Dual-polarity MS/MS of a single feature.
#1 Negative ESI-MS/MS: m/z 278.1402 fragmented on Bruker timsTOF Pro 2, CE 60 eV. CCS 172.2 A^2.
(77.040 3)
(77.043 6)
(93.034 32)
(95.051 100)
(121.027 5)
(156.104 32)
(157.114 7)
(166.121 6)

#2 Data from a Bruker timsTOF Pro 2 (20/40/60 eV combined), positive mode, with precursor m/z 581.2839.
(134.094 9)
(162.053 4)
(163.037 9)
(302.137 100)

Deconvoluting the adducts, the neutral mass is 279.1475 from 278.1402 as [M-H]-; 279.1473 from 581.2839 as [2M+Na]+.
formula	C15H21NO4
fragments	from the [2M+Na]+ precursor, 302.137 C15H21NNaO4+, 163.037 C7H8NaO3+, 162.053 C7H9NNaO2+, 134.094 C7H13NNa+
smiles	O=C(CCc1ccco1)NC1(C(=O)O)CCCCCC1
name	1-[3-(furan-2-yl)propanamido]cycloheptane-1-carboxylic acid
